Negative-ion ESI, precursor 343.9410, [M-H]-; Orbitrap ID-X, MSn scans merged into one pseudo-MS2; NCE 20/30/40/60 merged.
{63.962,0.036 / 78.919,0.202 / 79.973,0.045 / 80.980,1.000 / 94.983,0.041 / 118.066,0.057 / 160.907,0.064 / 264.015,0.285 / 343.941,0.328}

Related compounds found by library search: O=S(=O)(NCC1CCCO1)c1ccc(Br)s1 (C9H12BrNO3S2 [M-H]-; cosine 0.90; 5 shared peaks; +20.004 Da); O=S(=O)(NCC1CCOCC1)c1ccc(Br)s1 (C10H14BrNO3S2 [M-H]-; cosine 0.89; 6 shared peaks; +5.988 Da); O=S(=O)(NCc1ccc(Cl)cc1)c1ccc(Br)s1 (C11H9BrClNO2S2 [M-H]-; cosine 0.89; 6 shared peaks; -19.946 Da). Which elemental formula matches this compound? C12H12BrNO2S2. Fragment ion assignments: 264.015 C12H10NO2S2-; 80.980 C4HS-; 78.919 Br-. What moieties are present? sulfonamide; benzene ring; thiophene; aryl bromide. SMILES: c1ccccc1C(C)NS(=O)(=O)c1ccc(Br)s1.
